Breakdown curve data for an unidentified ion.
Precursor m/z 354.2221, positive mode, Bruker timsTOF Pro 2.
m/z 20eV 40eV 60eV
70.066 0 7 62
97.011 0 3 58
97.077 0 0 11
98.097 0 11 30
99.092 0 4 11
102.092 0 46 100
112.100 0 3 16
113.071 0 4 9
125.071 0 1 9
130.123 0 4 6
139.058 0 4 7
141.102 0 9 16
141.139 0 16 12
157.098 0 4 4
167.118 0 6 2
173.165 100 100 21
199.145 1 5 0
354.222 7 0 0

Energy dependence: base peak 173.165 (C9H21N2O+) at low CE -> 102.092 (C5H12NO+) at high CE.
Adduct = [M+H]+
Formula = C18H31N3O2S
Smiles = CCC1CN(C(=O)NCC(C)(C)c2cccs2)CCN1CCOC
